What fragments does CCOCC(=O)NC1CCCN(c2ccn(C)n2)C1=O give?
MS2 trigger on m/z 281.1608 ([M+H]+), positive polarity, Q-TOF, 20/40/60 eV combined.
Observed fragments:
strong (>30%): 281.1611 [C13H21N4O3+] 207.1248 [C10H15N4O+] 150.1034 [C8H12N3+]
medium (5-30%): 263.1508 [C13H19N4O2+] 235.1195 [C11H15N4O2+] 179.1298 [C9H15N4+] 110.0721 [C5H8N3+] 108.0568 [C5H6N3+]
